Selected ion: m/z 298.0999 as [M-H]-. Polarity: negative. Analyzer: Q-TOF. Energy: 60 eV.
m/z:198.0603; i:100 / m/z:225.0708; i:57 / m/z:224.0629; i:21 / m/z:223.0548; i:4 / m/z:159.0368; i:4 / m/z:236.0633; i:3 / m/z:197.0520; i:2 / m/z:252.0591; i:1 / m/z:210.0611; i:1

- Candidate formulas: C16H14FN3O2 (+0.6 ppm), C15H19ClFNO2 (-5.5 ppm), C12H23Cl2NO3 (+5.6 ppm); 33 CHNOPSFCl formulas within 10 ppm
- State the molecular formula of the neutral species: C16H14FN3O2
- Precursor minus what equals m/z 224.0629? C3H6O2
- Annotation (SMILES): COCC(=O)Nc1ccc(-c2nc3cc(F)ccc3[nH]2)cc1
